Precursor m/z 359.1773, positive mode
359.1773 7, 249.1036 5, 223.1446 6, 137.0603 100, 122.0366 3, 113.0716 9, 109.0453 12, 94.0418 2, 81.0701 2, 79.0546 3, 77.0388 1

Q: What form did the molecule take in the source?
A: [M+H]+
Q: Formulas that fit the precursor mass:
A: C14H29Cl2FN4O (-0.6 ppm), C20H23FN2O3 (+2.1 ppm), C20H26ClF3 (+7.0 ppm), C10H27ClN8O2S (+9.5 ppm); 66 CHNOPSFCl formulas within 10 ppm
Q: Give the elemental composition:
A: C20H23FN2O3
Q: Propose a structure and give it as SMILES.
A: CCc1cc(C)c(C(=O)N2CCN(C(=O)Cc3ccccc3F)CC2)o1
Q: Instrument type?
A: Bruker timsTOF Pro 2
Q: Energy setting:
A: 20/40/60 eV combined
Q: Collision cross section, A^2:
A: 185.8
